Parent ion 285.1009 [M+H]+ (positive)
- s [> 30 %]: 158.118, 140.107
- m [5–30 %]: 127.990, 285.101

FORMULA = C13H17ClN2O3
FRAGMENTS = 158.118 C8H16NO2+, 140.107 C8H14NO+, 127.990 C5H3ClNO+
GROUPS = carboxylic acid, amide, piperidine, aryl chloride
SMILES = O=C(O)CCC1CCCCN1C(=O)c1cc(Cl)c[nH]1
INSTRUMENT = Bruker timsTOF Pro 2
COLLISION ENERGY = 20 eV
CCS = 162.3
